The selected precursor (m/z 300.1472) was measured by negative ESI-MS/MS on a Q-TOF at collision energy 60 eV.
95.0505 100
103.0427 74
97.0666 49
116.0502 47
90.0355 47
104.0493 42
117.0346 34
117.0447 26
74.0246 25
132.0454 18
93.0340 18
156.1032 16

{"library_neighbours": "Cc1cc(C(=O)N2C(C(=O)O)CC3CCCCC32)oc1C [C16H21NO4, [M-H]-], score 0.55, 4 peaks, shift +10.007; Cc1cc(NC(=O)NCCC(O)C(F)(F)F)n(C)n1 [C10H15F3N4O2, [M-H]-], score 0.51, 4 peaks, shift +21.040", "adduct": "[M-H]-", "formula": "C15H19N5O2", "rdbe": "9", "smiles": "O=C(COC1CCCCC1)Nc1cccc(-c2nnn[nH]2)c1"}
